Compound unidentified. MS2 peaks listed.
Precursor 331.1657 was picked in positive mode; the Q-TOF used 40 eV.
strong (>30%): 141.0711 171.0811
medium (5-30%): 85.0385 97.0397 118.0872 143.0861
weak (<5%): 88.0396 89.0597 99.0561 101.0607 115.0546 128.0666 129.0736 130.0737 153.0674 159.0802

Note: [M+H]+ assumed; M = 331.1657 - 1.0073 = 330.1584 Da.
Searched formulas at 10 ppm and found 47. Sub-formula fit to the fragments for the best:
C18H22N2O4 +1.4 ppm, 96%
C19H18N6 -2.6 ppm, 92%
C9H27N6O3PS -5.7 ppm, 92%
C16H19FN6O -6.1 ppm, 98%
Parsimony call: C18H22N2O4 (+1.4 ppm, RDBE 9) beats C16H19FN6O, which covers the fragments equally but needs more heteroatom kinds.
Main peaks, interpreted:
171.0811 C12H11O+, loss of C6H12N2O3
143.0861 C11H11+, loss of C7H12N2O4
141.0711 C11H9+, loss of C7H14N2O4
118.0872 C5H12NO2+, loss of C13H11NO2
97.0397 C4H5N2O+, loss of C14H18O3
The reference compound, COc1ccc2ccccc2c1CNC(=O)NCC1OCCCO1, has the formula C18H22N2O4.
